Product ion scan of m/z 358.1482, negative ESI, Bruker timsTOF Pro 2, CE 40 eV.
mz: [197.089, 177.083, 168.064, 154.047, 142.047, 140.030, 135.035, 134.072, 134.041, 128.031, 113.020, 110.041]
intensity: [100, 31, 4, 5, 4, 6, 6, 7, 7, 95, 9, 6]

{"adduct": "[M-H]-", "formula": "C18H19F2N5O", "groups": "aniline nitrogen, urea, benzene ring, piperazine, pyrimidine, aryl fluoride", "smiles": "O=C(Nc1cnc(C2CC2)nc1)N1CCN(c2cc(F)ccc2F)CC1"}
